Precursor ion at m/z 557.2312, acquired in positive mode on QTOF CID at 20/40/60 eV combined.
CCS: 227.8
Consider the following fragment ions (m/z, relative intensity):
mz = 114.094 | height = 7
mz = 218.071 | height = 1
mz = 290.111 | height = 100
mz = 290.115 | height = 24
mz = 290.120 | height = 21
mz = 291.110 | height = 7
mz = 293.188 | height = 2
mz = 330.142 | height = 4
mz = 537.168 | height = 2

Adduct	[2M+Na]+
Formula	C12H17N3O4
Fragments	290.111 C12H17N3NaO4+
Smiles	Cc1cc(C(=O)N2CCCC2(COC)C(N)=O)no1
Name	2-(methoxymethyl)-1-(5-methyl-1,2-oxazole-3-carbonyl)pyrrolidine-2-carboxamide
